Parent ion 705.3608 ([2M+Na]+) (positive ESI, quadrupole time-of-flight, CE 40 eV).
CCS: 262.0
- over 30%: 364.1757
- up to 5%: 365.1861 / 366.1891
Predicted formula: C18H23N5O2
Which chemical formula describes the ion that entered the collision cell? C36H46N10NaO4+
